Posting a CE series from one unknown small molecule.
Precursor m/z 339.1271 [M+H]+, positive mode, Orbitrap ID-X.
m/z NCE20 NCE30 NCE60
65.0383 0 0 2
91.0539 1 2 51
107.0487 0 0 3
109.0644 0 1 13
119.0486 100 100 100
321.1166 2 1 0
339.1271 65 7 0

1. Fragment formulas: 119.0486 C8H7O+, 91.0539 C7H7+
2. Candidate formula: C18H18N4OS
3. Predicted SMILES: Cc1ccccc1C(=O)NNc1ncnc2sc3c(c12)CCCC3
